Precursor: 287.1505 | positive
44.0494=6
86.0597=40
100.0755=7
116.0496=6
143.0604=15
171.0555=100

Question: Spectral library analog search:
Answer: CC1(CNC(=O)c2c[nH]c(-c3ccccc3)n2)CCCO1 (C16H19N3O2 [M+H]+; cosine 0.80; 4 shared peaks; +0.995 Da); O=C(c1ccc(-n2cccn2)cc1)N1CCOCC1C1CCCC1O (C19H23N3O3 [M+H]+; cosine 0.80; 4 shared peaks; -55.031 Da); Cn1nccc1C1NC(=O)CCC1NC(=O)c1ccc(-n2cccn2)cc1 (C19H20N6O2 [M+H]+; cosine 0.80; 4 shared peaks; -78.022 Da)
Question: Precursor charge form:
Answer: [M+H]+
Question: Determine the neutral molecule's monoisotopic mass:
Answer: 286.1430
Question: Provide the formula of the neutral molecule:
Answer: C15H18N4O2
Question: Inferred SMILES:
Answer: N(C)(CCNC(C)=O)C(=O)c1ccccc1-c1ncc[nH]1
Question: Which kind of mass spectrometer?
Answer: Orbitrap ID-X
Question: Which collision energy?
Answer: 60% (normalized)
